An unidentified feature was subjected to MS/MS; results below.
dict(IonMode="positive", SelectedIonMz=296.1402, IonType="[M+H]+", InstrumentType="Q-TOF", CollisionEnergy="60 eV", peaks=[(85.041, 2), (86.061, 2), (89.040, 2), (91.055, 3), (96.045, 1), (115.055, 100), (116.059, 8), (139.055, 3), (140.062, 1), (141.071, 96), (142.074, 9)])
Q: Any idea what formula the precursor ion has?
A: C17H18N3O2+
Q: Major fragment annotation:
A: 141.071 C11H9+
Q: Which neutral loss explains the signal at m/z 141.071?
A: C6H9N3O2
Q: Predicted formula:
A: C17H17N3O2
Q: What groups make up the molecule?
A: urea; benzene ring
Q: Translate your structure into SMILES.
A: Cc1noc(C)c1NC(=O)NCc1ccc2ccccc2c1
Q: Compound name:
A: 3-(3,5-dimethyl-1,2-oxazol-4-yl)-1-[(naphthalen-2-yl)methyl]urea
